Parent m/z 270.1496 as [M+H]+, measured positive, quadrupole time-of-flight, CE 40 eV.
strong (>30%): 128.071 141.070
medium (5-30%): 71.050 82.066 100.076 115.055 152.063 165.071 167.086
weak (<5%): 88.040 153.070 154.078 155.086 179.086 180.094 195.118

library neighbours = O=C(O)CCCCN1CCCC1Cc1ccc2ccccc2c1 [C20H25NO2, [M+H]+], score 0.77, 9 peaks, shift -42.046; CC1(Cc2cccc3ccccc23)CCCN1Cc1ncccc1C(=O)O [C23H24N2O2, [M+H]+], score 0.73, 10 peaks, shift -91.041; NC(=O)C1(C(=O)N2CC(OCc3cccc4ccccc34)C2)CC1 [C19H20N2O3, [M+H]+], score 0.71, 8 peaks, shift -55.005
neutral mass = 269.1416
formula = C17H19NO2
precursor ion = C17H20NO2+
smiles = O=C(O)CN1CCCC1Cc1ccc2ccccc2c1
